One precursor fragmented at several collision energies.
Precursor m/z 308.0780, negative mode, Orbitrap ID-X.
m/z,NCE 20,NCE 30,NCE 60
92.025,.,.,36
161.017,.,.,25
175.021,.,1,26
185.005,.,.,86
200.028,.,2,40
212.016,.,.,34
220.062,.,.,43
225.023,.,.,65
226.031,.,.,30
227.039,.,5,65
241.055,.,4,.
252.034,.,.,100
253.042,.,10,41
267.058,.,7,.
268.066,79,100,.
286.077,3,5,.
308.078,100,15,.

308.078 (C13H12F2N5S-) is most intense at low collision energy but is overtaken by 252.034 (C12H6N5S-) at high collision energy.
Adduct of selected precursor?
[M-H]-
Which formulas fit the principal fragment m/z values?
268.066 C13H10N5S-, 253.042 C12H7N5S-, 252.034 C12H6N5S-, 227.039 C11H7N4S-, 226.031 C11H6N4S-, 225.023 C11H5N4S-, 212.016 C10H4N4S-, 161.017 C8H5N2S-
MolecularFormula:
C13H13F2N5S
SMILES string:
c12cc(CC)sc1ncnc2Nc1cnn(C)c1C(F)F
